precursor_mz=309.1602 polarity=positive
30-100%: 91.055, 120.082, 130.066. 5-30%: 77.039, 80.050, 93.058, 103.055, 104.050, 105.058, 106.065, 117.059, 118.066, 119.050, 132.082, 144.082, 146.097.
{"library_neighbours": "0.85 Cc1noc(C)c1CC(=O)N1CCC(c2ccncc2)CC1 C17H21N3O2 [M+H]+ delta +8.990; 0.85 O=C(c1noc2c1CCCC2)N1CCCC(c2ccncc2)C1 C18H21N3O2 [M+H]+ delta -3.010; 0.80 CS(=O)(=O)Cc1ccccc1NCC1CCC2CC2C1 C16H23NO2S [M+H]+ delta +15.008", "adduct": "[M+H]+", "formula": "C19H20N2O2", "fragments": "130.066 C9H8N+, 120.082 C8H10N+, 91.055 C7H7+", "name": "4-[1-(2,3-dihydro-1-benzofuran-3-carbonyl)piperidin-3-yl]pyridine", "smiles": "O=C(C1COc2ccccc21)N1CCCC(c2ccncc2)C1", "instrument": "Bruker timsTOF Pro 2", "collision_energy": "60 eV", "ccs": "170.2"}
